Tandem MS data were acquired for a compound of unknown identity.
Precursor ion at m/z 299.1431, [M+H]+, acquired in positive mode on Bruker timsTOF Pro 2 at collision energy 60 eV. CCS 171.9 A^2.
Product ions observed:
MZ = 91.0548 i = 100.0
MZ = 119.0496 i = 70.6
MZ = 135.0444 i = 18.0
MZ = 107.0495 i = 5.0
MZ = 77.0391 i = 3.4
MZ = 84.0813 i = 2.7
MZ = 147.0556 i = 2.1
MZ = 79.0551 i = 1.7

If [M+H]+ is correct, the neutral compound is 299.1431 - 1.0073 = 298.1358 Da.
31 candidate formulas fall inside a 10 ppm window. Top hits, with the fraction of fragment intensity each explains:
C14H20ClFN4 -0.8 ppm, 100%
C12H16F2N6O +1.5 ppm, 100%
C14H22N2O3S +2.4 ppm, 100%
C12H19FN6S -5.9 ppm, 100%
Although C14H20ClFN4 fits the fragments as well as C14H22N2O3S does, the formula is C14H22N2O3S (+2.4 ppm, RDBE 5).
Subformula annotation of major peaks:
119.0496 C8H7O+, loss of C6H16N2O2S
107.0495 C7H7O+, loss of C7H16N2O2S
91.0548 C7H7+, loss of C7H16N2O3S; benzyl/tropylium
77.0391 C6H5+, loss of C8H18N2O3S; phenyl
The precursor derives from N-(2-amino-2-ethylbutyl)-2,3-dihydro-1-benzofuran-5-sulfonamide (C14H22N2O3S), SMILES CCC(N)(CC)CNS(=O)(=O)c1ccc2c(c1)CCO2.
